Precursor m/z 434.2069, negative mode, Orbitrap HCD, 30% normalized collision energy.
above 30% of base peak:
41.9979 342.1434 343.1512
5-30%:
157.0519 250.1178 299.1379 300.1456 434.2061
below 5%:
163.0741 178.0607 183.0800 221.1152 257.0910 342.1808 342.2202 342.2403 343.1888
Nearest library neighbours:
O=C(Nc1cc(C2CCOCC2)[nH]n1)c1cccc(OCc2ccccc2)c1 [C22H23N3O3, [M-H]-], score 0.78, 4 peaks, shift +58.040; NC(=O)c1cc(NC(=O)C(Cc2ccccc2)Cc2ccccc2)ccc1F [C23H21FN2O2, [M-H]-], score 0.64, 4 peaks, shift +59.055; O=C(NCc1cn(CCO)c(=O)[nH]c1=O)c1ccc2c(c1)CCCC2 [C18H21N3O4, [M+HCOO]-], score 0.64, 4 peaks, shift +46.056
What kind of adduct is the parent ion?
[M-H]-
Molecular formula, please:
C25H29N3O4
What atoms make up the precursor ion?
C25H28N3O4-
Write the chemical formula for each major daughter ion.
343.1512 C18H21N3O4-, 342.1434 C18H20N3O4-, 300.1456 C17H20N2O3-, 299.1379 C17H19N2O3-, 250.1178 C12H16N3O3-, 41.9979 CNO-
Key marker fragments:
41.9979 = cyanate
Count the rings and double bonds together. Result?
13
What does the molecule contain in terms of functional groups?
lactam; urea; benzene ring
Please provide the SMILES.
CC(C)OCCCN1CC2=C(C1=O)C(c1ccc(OCc3ccccc3)cc1)NC(=O)N2
So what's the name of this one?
4-(4-(benzyloxy)phenyl)-6-(3-isopropoxypropyl)-3,4,6,7-tetrahydro-1H-pyrrolo(3,4-d)pyrimidine-2,5-dione
